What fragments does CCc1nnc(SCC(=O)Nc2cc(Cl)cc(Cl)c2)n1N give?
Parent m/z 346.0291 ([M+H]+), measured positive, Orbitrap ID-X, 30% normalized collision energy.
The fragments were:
over 30%: [185.0492 [C6H9N4OS+]]
5 to 30%: [346.0289 [C12H14Cl2N5OS+],157.0542 [C5H9N4S+],83.0603]
up to 5%: [145.0543 [C4H9N4S+]]
